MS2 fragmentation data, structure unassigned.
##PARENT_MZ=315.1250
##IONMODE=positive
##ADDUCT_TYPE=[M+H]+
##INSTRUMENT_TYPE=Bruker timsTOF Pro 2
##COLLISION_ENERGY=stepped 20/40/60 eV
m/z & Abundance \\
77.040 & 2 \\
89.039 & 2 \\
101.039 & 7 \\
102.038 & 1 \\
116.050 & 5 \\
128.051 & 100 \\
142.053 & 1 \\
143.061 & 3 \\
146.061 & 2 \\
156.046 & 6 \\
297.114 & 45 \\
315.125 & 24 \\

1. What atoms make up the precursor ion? C19H15N4O+
2. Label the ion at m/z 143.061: C9H7N2+
3. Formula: C19H14N4O
4. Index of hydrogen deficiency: 15
5. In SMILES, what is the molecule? O=C(Nc1cccc(-c2ccn[nH]2)c1)c1ccc2ccccc2n1
6. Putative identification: N-[3-(1H-pyrazol-5-yl)phenyl]quinoline-2-carboxamide
